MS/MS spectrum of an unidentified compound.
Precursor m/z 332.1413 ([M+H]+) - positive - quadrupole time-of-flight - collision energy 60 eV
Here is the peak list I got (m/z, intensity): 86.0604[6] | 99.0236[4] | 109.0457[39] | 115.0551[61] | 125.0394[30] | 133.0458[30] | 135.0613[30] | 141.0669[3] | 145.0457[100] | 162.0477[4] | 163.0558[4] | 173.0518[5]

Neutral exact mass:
331.1332
Precursor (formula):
C17H19FN3O3+
For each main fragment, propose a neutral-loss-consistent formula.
163.0558 C10H8FO+, 145.0457 C10H6F+, 135.0613 C9H8F+, 133.0458 C9H6F+, 109.0457 C7H6F+, 86.0604 C4H8NO+
What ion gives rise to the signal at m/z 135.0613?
C9H8F+
Neutral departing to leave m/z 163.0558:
C7H11N3O2
Hallmark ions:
109.0457 = fluorobenzyl
Based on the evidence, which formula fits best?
C17H18FN3O3
RDBE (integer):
10
Present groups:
amide; benzene ring; morpholine; aryl fluoride
Translate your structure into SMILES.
C1C(c2nnc(C)o2)OCCN1C(=O)C1CC1c1ccccc1F
